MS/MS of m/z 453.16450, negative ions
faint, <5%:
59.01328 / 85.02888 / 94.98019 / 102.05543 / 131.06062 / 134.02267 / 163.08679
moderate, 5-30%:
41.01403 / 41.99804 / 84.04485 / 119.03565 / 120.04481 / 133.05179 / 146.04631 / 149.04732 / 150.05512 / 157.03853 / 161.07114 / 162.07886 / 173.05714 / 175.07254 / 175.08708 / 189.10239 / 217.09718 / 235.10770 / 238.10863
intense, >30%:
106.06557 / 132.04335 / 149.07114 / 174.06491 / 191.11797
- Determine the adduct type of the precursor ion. [M-H]-
- Neutral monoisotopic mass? 454.1713
- Possible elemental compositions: C21H31F4O2PS (-0.2 ppm), C20H22N8O5 (+1.0 ppm), C14H28Cl2N10O3 (-1.1 ppm), C15H32ClFN2O10 (-2.6 ppm), C21H30ClF3O5 (-3.5 ppm); 123 CHNOPSFCl formulas within 5 ppm
- Composition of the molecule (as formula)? C20H22N8O5
- What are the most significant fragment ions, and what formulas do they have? 235.10770 C12H15N2O3-, 217.09718 C12H13N2O2-, 175.08708 C10H11N2O-, 157.03853 C6H7NO4-, 132.04335 C5H8O4-, 120.04481 C7H6NO-, 106.06557 C7H8N-, 84.04485 C4H6NO-
- Any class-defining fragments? 41.99804 = cyanate
- Assign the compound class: Carboxylic acids and derivatives / Amino acids, peptides, and analogues
- Structure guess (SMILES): CN(Cc1cnc2nc(N)nc(N)c2n1)c1ccc(C(=O)NC(CCC(=O)O)C(=O)O)cc1
- Title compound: methotrexate
- MS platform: Orbitrap ID-X
- CE: 60% (normalized)
